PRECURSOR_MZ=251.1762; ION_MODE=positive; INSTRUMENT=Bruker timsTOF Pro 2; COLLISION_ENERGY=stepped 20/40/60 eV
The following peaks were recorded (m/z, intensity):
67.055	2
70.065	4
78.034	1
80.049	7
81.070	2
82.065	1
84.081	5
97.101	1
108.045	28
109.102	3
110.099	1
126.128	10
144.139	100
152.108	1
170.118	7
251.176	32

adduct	[M+H]+
neutral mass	250.1681
precursor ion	C14H23N2O2+
fragments	144.139 C8H18NO+; 126.128 C8H16N+; 108.045 C6H6NO+
diagnostic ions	70.065 = pyrrolinium (proline/pyrrolidine immonium)
formula	C14H22N2O2
rdbe	5
groups	amide; alcohol; pyrrolidine
smiles	Cc1cc[nH]c1C(=O)N1CCC(CO)(C(C)C)C1
